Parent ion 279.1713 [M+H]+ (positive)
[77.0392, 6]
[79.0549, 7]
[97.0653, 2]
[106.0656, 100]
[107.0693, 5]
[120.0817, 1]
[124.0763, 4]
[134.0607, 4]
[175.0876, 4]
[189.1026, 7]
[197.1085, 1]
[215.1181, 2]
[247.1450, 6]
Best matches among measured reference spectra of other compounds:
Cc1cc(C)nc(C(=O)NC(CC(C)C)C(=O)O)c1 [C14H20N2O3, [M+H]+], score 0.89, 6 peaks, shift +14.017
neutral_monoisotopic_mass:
278.1630
Elemental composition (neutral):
C15H22N2O3
What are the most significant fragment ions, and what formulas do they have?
247.1450 C14H19N2O2+; 189.1026 C11H13N2O+; 175.0876 C10H11N2O+; 134.0607 C8H8NO+; 124.0763 C7H10NO+; 106.0656 C7H8N+; 79.0549 C6H7+; 77.0392 C6H5+
Best-matching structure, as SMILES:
CCc1ccnc(C(=O)N2CC(OC)CC2COC)c1
Which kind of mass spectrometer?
Bruker timsTOF Pro 2
CE:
40 eV
